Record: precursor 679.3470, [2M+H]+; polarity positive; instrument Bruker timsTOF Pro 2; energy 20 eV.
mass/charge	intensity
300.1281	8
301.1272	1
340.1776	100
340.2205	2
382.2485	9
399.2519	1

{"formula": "C18H21N5O2", "fragments": "340.1776 C18H22N5O2+"}
